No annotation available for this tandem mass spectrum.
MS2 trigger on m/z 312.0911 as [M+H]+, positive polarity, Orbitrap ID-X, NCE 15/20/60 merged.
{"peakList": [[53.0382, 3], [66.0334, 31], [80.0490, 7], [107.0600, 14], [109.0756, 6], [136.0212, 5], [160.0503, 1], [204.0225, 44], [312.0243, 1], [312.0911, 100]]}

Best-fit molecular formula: C15H13N5OS
Structure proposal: Cc1ncnc(C(=O)Nc2nc(-c3ccccn3)cs2)c1C
